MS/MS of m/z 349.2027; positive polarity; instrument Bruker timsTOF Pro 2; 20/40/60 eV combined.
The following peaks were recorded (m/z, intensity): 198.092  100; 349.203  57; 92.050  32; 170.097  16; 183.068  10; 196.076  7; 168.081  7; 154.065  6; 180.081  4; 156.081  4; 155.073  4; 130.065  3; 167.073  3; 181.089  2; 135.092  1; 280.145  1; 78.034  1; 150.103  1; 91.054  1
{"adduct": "[M+H]+", "neutral_mass": "348.1950", "precursor_ion": "C21H25N4O+", "fragments": "198.092 C13H12NO+, 196.076 C13H10NO+, 180.081 C13H10N+, 170.097 C12H12N+, 168.081 C12H10N+, 156.081 C11H10N+, 154.065 C11H8N+, 92.050 C6H6N+", "formula": "C21H24N4O", "rdbe": "12", "groups": "tertiary amine, benzene ring, pyridine, pyrrolidine, pyrazole", "smiles": "c1(C2CCCN2Cc2ccccc2OCc2ccccn2)cnn(C)c1"}
